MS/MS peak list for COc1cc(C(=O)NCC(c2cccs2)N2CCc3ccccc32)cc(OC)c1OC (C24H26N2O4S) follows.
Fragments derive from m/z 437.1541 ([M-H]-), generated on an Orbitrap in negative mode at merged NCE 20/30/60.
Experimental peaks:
peaks = {82.9955: (100, "C4H3S-"), 222.0147: 82, 210.0766: (61, "C10H12NO4-"), 437.1538: (44, "C24H25N2O4S-"), 391.0343: 43, 214.0693: (32, "C13H12NS-"), 41.9980: (9, "CNO-"), 118.0656: (8, "C8H8N-"), 130.0657: (8, "C9H8N-"), 94.9954: (7, "C5H3S-"), 206.9901: 6, 96.0033: (5, "C5H4S-")}
